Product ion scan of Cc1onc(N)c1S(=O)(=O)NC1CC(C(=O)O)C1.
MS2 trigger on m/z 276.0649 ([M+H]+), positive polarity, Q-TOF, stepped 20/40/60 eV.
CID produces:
276.0650 100
258.0537 28
241.0279 33
230.0611 3
190.0283 10
178.0286 91
161.0018 57
157.0771 4
135.0553 3
116.0709 3
99.0441 19
98.0611 6
98.0484 4
97.0406 4
81.0335 10
71.0494 5
Ion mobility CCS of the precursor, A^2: 222.8
